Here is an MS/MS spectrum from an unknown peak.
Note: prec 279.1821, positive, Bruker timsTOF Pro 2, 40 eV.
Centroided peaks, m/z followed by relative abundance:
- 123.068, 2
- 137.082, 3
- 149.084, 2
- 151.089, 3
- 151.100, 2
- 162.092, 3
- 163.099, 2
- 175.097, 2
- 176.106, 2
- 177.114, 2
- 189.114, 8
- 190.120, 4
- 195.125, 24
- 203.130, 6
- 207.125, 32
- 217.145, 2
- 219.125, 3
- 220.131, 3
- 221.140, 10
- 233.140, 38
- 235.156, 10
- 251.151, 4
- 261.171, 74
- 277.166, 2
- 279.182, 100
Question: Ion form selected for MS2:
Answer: [M+H]+
Question: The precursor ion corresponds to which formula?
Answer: C14H23N4O2+
Question: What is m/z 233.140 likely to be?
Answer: C12H17N4O+
Question: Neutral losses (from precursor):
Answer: H2O (water) to 261.171
Question: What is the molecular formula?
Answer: C14H22N4O2
Question: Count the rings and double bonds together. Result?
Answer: 6
Question: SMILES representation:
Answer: C1CCN(c2cc(N3CCCC3CO)ncn2)CCO1
